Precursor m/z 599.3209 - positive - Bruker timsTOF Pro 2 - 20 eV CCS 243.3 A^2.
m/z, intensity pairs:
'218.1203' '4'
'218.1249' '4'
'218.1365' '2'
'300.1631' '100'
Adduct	[2M+H]+
Formula	C15H25NO3S
Fragments	300.1631 C15H26NO3S+, 218.1203 C10H20NO2S+
Smiles	C=CCCC(=O)N(C1CCCCC1)C1CCS(=O)(=O)C1
